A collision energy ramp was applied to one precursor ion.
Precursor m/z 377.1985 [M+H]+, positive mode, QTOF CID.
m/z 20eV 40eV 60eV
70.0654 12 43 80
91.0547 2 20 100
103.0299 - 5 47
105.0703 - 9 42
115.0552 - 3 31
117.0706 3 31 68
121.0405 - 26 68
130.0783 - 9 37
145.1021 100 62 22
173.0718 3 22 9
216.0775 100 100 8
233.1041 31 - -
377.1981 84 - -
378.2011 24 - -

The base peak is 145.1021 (C11H13+) when the collision energy is low and 91.0547 (C7H7+) when it is high.
Q: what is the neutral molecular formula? C22H24N4O2. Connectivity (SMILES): O(c1ccc(C#N)cn1)C1CCN(C(=O)NCC2(Cc3ccccc3)CC2)C1. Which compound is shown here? N-[(1-benzylcyclopropyl)methyl]-3-[(5-cyanopyridin-2-yl)oxy]pyrrolidine-1-carboxamide.
